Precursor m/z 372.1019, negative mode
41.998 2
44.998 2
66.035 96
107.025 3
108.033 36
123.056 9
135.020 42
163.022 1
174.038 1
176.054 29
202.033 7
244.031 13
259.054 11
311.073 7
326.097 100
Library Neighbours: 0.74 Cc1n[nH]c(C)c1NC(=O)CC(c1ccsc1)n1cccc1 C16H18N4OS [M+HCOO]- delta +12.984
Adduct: [M+HCOO]-
Formula: C17H17N3O2S
Smiles: COc1ccc(NC(=O)CC(c2ccsc2)n2cccc2)cn1
Instrument: Orbitrap ID-X, MSn scans merged into one pseudo-MS2
Collision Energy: stepped or merged NCE 15/20/40/60
